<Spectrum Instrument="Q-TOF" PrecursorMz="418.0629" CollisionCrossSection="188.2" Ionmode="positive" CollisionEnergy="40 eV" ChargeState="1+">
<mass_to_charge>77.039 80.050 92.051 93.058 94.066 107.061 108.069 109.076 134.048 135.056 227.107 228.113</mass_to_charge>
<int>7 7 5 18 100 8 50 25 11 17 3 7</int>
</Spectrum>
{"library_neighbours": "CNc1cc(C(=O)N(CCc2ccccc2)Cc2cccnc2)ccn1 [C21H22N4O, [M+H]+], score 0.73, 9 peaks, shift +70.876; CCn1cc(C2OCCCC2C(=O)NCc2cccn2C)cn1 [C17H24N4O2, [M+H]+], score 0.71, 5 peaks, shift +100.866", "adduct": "[M+H]+", "formula": "C19H16ClN3O4S", "fragments": "109.076 C6H9N2+, 108.069 C6H8N2+, 94.066 C6H8N+", "diagnostic_ions": "77.039 = phenyl", "smiles": "O=C(Nc1ccccc1)Nc1cccc(NS(=O)(=O)c2cccc(Cl)c2O)c1"}
